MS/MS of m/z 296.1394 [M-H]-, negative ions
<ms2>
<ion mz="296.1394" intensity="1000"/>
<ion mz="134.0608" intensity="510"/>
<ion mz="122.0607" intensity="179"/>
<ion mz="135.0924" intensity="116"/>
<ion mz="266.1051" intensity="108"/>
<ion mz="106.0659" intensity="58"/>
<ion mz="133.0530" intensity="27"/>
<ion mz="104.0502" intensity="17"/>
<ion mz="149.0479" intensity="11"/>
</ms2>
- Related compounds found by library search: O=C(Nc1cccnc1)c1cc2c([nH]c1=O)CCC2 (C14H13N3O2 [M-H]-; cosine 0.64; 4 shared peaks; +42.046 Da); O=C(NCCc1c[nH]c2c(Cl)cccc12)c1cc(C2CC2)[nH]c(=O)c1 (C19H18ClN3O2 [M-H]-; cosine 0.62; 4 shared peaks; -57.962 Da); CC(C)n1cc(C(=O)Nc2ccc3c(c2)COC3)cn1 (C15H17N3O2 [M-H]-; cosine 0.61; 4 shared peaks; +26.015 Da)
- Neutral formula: C17H19N3O2
- Which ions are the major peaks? 266.1051 C16H14N2O2-; 135.0924 C8H11N2-; 134.0608 C8H8NO-; 122.0607 C7H8NO-; 106.0659 C7H8N-
- m/z 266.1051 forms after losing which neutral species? CH4N
- What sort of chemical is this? Benzenoids > Benzene and substituted derivatives > Anilides
- Functional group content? amide; ketone; secondary amine; benzene ring
- Elucidated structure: CNCc1ccc(NC(=O)c2c[nH]c3c2C(=O)CCC3)cc1
- Which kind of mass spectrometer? Orbitrap ID-X
- Which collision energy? merged NCE 20/45/60
